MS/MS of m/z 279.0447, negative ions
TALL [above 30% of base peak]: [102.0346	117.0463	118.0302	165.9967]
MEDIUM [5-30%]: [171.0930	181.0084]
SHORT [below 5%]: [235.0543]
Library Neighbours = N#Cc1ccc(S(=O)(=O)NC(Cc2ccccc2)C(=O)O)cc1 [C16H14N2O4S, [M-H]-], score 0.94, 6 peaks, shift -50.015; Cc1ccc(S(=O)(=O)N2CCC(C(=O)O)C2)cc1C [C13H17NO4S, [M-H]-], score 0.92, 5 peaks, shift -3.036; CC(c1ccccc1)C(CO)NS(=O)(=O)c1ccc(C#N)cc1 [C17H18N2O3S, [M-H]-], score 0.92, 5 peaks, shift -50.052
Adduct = [M-H]-
Candidate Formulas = C12H12N2O4S (+0.7 ppm), C12H10ClFN4O (-2.6 ppm), C10H14FO6P (+2.8 ppm), C13H5FN6O (+3.9 ppm); 52 CHNOPSFCl formulas within 10 ppm
Formula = C12H12N2O4S
Fragments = 235.0543 C11H11N2O2S-, 181.0084 C7H5N2O2S-, 165.9967 C7H4NO2S-, 102.0346 C7H4N-
Groups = carboxylic acid; nitrile; sulfonamide; benzene ring; pyrrolidine
Smiles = N#Cc1ccc(S(=O)(=O)N2CCC(C(=O)O)C2)cc1
Instrument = Bruker timsTOF Pro 2
Collision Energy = 40 eV
Ccs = 158.5
